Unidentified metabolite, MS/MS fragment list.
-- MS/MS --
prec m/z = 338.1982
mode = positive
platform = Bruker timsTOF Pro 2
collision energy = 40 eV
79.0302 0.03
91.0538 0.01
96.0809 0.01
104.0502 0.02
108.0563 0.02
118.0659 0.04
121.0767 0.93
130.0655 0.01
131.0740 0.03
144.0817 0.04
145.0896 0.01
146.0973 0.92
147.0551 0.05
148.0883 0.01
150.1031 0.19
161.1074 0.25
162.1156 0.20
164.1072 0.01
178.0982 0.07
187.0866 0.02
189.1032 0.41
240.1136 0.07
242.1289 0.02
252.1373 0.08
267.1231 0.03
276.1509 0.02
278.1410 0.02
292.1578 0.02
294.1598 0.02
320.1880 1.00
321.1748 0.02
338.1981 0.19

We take [M+H]+, so the intact neutral weighs 338.1982 - 1.0073 = 337.1909 Da.
10 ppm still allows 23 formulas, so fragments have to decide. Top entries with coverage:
C16H24FN5O2 -1.4 ppm, 95%
C19H23N5O +2.0 ppm, 100%
C17H28N3O2P -2.9 ppm, 95%
Best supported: C19H23N5O, mass error +2.0 ppm, RDBE 11.
Fragment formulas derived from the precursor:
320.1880 C19H22N5+, loss of water (H2O)
189.1032 C11H13N2O+, loss of C8H11N3
162.1156 C10H14N2+, loss of C9H10N3O
161.1074 C10H13N2+, loss of C9H11N3O
150.1031 C8H12N3+, loss of C11H12N2O
146.0973 C10H12N+, loss of C9H12N4O
121.0767 C7H9N2+, loss of C12H15N3O
Proposed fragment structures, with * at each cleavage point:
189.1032 *C(=O)Nc1cccc(N2CCCC2)c1
162.1156 *Nc1cccc(N2CCCC2)c1
161.1074 *Nc1cccc(N2CCCC2)c1
150.1031 *c1cc(N2CCCC2)ncn1
Name: 6-(pyrrolidin-1-yl)-N-[3-(pyrrolidin-1-yl)phenyl]pyrimidine-4-carboxamide; Formula: C19H23N5O; SMILES: O=C(Nc1cccc(N2CCCC2)c1)c1cc(N2CCCC2)ncn1
